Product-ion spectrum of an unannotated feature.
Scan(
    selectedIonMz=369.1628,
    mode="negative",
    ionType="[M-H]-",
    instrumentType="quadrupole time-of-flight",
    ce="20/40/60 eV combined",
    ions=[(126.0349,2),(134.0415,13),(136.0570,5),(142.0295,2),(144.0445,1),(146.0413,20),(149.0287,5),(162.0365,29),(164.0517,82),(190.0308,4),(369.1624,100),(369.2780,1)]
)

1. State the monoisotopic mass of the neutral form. 370.1693
2. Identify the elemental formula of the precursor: C21H22FN2O3-
3. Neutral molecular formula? C21H23FN2O3
4. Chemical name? 7-fluoro-2-oxo-N-({3-[(propan-2-yloxy)methyl]phenyl}methyl)-1,2,3,4-tetrahydroquinoline-4-carboxamide
5. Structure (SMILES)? CC(C)OCc1cccc(CNC(=O)C2CC(=O)Nc3cc(F)ccc32)c1
